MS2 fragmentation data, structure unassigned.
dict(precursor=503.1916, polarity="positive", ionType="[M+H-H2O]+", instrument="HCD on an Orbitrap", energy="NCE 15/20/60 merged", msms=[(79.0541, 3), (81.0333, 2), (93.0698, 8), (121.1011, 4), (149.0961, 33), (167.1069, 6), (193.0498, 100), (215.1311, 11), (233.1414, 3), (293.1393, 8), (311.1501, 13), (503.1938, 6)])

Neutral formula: C26H32O11. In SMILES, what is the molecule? Cc1cc(=O)c2c(O)cc(OC3OC(COC(=O)C4=CCC(C(C)(C)O)CC4)C(O)C(O)C3O)cc2o1. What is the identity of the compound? cypellocarpin C. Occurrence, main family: Myrtaceae.
